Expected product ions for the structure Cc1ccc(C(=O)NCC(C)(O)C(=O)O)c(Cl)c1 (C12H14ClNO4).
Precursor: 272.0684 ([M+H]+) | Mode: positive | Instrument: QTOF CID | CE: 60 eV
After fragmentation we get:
(125.016,100)[C7H6Cl+] (89.039,56)[C7H5+] (99.000,36) (153.011,22)[C8H6ClO+] (90.047,14)[C7H6+]
Ion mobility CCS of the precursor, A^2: 156.4
